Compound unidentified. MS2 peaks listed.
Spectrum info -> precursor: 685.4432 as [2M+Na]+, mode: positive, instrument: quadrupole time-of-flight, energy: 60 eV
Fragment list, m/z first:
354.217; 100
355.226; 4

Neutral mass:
331.2260
What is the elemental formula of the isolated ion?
C38H58N6NaO4+
Chemical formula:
C19H29N3O2
What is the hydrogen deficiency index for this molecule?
7
Enter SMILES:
C1CCCC1C(C)(C)C(=O)N1CCC(NC(=O)c2ccc[nH]2)CC1
